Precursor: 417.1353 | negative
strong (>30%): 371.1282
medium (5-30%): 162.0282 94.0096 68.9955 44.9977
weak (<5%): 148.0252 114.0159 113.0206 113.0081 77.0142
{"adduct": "[M+HCOO]-", "candidate_formulas": "C14H29O7PS (-0.2 ppm), C17H26ClN2O3P (+0.4 ppm), C17H17F5N4 (-0.6 ppm); 50 CHNOPSFCl formulas within 5 ppm", "formula": "C17H17F5N4", "class": "Organoheterocyclic compounds > Piperidines > Benzylpiperidines", "groups": "tertiary amine; benzene ring; piperidine; trifluoromethyl; aryl fluoride", "smiles": "Fc1ccc(CN2CCC(Nc3ccc(C(F)(F)F)nn3)CC2)cc1F", "instrument": "Orbitrap ID-X, MSn scans merged into one pseudo-MS2", "collision_energy": "merged NCE 15/20/40/60"}
